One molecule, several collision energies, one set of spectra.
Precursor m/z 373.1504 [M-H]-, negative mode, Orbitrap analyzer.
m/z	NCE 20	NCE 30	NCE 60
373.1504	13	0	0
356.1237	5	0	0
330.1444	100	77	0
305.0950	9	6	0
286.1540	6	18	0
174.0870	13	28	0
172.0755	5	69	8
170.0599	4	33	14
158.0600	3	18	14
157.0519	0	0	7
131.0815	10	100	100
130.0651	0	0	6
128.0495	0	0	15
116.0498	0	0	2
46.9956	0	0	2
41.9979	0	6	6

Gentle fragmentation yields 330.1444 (C17H20N3O4-) as the main ion, while stronger fragmentation makes 131.0815 (C5H11N2O2-) the main ion.
1. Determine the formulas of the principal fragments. 330.1444 C17H20N3O4-; 286.1540 C16H20N3O2-; 174.0870 C6H12N3O3-; 131.0815 C5H11N2O2-; 128.0495 C9H6N-
2. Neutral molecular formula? C18H22N4O5
3. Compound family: Organic acids and derivatives > Carboxylic acids and derivatives > Amino acids, peptides, and analogues
4. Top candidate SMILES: CC(=O)c1cn(CC(=O)NC(CCCNC(N)=O)C(=O)O)c2ccccc12
